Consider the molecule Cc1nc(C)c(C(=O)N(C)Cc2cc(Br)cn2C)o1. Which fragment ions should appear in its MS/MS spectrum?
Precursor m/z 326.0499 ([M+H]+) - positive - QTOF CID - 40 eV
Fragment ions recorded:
{93.058, 60} "C6H7N+" | {96.045, 71} "C5H6NO+" | {98.061, 67} "C5H8NO+" | {124.040, 217} "C6H6NO2+" | {153.066, 99} "C7H9N2O2+" | {155.082, 208} "C7H11N2O2+" | {171.976, 999} "C6H7BrN+"
Ion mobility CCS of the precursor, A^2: 159.5
